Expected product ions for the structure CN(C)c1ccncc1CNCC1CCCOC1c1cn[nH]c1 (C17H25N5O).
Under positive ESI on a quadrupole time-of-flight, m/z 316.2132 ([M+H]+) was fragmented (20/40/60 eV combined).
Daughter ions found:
- above 30% of base peak: 135.0922
- 5-30%: 107.0606, 123.0921, 316.2140
- below 5%: 92.0497, 108.0679, 119.0606, 137.1052, 287.1880
CCS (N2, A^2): 174.5
